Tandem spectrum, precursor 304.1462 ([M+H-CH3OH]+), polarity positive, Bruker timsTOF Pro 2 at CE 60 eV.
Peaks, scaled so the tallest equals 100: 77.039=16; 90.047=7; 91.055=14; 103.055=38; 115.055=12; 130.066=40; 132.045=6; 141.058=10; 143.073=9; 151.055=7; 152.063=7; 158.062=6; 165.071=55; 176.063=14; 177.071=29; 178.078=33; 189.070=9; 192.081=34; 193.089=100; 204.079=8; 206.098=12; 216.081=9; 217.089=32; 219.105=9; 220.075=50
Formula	C20H21N3O2
Smiles	COC(C)(C(=O)Nc1cccc(Cn2cccn2)c1)c1ccccc1
